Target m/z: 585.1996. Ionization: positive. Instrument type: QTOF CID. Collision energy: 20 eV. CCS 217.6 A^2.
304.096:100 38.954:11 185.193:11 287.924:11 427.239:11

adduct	[2M+Na]+
neutral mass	281.1063
formula	C14H16FNO4
precursor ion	C28H32F2N2NaO8+
